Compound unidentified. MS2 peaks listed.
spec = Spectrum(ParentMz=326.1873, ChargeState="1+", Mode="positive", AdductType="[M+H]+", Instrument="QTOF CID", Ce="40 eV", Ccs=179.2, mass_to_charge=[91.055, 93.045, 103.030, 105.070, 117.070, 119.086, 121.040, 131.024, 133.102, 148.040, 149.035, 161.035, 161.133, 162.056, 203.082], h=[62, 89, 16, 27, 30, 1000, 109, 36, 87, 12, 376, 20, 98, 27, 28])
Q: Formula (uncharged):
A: C19H23N3O2
Q: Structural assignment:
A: c1cc(C(C)(C)CNC(=O)c2cccnc2C(N)=O)ccc1CC
Q: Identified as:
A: N3-[2-(4-ethylphenyl)-2-methylpropyl]pyridine-2,3-dicarboxamide
